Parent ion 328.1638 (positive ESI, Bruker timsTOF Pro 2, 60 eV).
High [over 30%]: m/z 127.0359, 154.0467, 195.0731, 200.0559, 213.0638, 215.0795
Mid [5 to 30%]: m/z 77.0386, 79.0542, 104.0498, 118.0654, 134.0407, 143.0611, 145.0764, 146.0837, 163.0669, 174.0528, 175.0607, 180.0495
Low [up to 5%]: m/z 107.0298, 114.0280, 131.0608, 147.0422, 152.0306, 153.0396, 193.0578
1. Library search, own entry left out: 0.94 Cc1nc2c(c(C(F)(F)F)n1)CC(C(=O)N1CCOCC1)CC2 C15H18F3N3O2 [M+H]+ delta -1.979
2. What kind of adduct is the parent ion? [M+H]+
3. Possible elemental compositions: C16H20F3N3O (+2.1 ppm), C13H22ClN7O (-2.8 ppm), C14H25F3NO2P (-3.0 ppm), C18H21N3O3 (-5.4 ppm); 34 CHNOPSFCl formulas within 10 ppm
4. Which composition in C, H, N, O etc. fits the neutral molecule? C16H20F3N3O
5. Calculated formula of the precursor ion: C16H21F3N3O+
6. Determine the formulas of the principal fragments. 215.0795 C10H10F3N2+, 213.0638 C10H8F3N2+, 200.0559 C9H7F3N2+
7. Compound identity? 6-(2,2-dimethylazetidine-1-carbonyl)-2-methyl-4-(trifluoromethyl)-5,6,7,8-tetrahydroquinazoline
8. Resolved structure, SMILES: Cc1nc2c(c(C(F)(F)F)n1)CC(C(=O)N1CCC1(C)C)CC2
